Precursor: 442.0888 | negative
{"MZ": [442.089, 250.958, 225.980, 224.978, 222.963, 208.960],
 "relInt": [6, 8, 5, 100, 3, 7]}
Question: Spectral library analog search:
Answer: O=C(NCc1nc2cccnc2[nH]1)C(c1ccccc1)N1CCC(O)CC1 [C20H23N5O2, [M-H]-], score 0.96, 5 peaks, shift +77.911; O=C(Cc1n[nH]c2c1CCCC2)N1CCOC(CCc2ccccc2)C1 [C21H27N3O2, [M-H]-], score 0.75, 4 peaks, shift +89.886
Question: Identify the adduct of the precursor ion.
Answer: [M-H]-
Question: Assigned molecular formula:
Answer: C20H22BrN5O2
Question: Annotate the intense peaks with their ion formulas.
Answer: 250.958 C8H4BrN4O-; 224.978 C7H6BrN4-; 222.963 C7H4BrN4-
Question: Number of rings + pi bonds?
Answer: 12
Question: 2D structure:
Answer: O=C(NCc1nc2ncc(Br)cc2[nH]1)C(c1ccccc1)N1CCC(O)CC1
Question: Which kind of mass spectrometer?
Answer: Bruker timsTOF Pro 2
Question: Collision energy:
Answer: 40 eV
Question: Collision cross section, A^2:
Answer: 200.7
